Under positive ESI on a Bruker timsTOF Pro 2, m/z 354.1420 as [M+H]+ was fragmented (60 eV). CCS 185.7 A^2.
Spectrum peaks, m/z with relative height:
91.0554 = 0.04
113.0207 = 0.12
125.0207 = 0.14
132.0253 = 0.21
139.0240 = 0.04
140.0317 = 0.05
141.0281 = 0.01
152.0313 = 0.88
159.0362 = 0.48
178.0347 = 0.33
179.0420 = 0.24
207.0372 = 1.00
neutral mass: 353.1340
precursor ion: C20H18F2N3O+
fragments: 207.0372 C10H5F2N2O+; 179.0420 C9H5F2N2+; 178.0347 C9H4F2N2+
formula: C20H17F2N3O
rdbe: 13
groups: amide, benzene ring, pyrrolidine, pyrazole, aryl fluoride
smiles: O=C(c1ccn(-c2ccc(F)cc2F)n1)N1CCC(c2ccccc2)C1
